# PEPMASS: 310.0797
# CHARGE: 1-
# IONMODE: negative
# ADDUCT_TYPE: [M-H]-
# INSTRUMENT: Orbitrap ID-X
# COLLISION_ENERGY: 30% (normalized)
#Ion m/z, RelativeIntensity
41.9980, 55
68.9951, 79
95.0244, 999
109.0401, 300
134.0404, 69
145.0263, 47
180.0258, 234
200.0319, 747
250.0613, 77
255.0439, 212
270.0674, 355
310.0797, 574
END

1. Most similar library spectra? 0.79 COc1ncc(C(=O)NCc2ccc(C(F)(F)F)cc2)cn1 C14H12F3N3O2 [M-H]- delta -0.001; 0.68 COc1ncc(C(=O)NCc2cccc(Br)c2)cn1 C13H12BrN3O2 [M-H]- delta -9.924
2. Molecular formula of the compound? C14H12F3N3O2
3. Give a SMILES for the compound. O(C)c1ncc(C(=O)NCc2ccccc2C(F)(F)F)cn1
4. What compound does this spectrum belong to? 2-METHOXY-N-{[2-(TRIFLUOROMETHYL)PHENYL]METHYL}PYRIMIDINE-5-CARBOXAMIDE
